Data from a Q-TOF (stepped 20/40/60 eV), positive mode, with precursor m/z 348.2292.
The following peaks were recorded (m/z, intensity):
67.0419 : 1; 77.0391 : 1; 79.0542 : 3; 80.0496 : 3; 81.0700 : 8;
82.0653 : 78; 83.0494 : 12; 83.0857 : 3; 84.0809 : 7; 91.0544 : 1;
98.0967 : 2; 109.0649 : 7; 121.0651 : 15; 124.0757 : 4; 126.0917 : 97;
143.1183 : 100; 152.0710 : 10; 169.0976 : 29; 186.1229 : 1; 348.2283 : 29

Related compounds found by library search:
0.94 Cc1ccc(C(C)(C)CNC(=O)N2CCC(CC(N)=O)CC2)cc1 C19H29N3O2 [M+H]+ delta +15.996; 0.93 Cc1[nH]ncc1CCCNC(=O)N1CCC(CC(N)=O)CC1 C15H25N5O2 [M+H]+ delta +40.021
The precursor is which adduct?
[M+H]+
Neutral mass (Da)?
347.2209
Candidate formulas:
C19H29N3O3 (+3.0 ppm), C14H27F2N7O (-7.5 ppm), C19H32ClF2N (+8.0 ppm), C16H30F5NO (-8.2 ppm); 19 CHNOPSFCl formulas within 10 ppm
So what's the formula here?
C19H29N3O3
Deduced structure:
COc1ccc(CCC(C)NC(=O)N2CCC(CC(N)=O)CC2)cc1
